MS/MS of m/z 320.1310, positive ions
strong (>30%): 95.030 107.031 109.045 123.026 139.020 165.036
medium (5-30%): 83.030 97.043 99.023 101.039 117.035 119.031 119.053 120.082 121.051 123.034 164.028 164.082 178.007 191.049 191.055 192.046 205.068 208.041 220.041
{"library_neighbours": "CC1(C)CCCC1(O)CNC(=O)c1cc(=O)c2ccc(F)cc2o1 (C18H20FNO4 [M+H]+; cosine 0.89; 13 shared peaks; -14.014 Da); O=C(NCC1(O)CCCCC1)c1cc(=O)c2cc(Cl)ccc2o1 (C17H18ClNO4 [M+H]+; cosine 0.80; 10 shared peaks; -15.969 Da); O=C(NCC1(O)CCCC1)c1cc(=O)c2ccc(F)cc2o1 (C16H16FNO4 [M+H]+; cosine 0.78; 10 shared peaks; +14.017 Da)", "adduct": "[M+H]+", "candidate_formulas": "C17H18FNO4 (+5.4 ppm), C11H19FN5O3P (+8.7 ppm), C9H17F4N5O3 (-9.5 ppm); 41 CHNOPSFCl formulas within 10 ppm", "formula": "C17H18FNO4", "precursor_ion": "C17H19FNO4+", "smiles": "O=c1cc(C(=O)NCC2(O)CCCC2C)oc2cc(F)ccc12", "instrument": "Bruker timsTOF Pro 2", "collision_energy": "60 eV", "ccs": "273.7"}
